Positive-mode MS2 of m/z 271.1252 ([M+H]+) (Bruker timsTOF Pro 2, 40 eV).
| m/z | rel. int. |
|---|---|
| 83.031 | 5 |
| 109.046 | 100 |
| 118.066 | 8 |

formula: C16H15FN2O
smiles: NC(=O)C1Cc2ccccc2N1Cc1ccc(F)cc1
